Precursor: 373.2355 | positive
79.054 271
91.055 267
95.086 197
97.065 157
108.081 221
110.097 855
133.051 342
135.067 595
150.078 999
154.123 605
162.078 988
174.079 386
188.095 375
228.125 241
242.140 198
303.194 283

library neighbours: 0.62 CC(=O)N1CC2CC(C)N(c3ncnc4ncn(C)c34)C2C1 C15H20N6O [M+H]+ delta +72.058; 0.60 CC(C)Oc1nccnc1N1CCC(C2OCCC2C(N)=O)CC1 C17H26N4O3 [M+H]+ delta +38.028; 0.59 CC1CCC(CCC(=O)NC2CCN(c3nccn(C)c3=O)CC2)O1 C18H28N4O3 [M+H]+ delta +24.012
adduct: [M+H]+
neutral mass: 372.2274
candidate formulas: C19H28N6O2 (+2.3 ppm), C13H30F2N6O4 (-3.9 ppm), C21H34F2OS (-4.4 ppm), C12H33FN8S2 (+7.7 ppm); 42 CHNOPSFCl formulas within 10 ppm
formula: C19H28N6O2
fragments: 162.078 C7H8N5+; 154.123 C9H16NO+; 150.078 C6H8N5+; 135.067 C6H7N4+; 110.097 C7H12N+
rdbe: 9
smiles: CC(C)C(=O)N1CC(CNc2ncnc3c2cnn3C)C2(CCOCC2)C1
instrument: Bruker timsTOF Pro 2
collision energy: 60 eV
ccs: 192.4
